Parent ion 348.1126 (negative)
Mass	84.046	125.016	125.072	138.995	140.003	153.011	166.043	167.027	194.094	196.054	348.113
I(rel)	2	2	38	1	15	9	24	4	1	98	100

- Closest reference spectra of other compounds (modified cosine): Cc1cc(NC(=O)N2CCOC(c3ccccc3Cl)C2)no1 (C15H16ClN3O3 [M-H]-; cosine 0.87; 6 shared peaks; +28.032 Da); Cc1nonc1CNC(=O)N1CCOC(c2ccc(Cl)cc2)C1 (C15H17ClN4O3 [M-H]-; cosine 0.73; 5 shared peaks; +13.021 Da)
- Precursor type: [M-H]-
- Determine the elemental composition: C17H20ClN3O3
- Annotation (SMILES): CC(C)c1cc(NC(=O)N2CCOC(c3cccc(Cl)c3)C2)no1
- Which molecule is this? 2-(3-chlorophenyl)-N-[5-(propan-2-yl)-1,2-oxazol-3-yl]morpholine-4-carboxamide
- Instrument: Bruker timsTOF Pro 2
- Which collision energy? 20 eV
- Collision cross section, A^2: 193.2
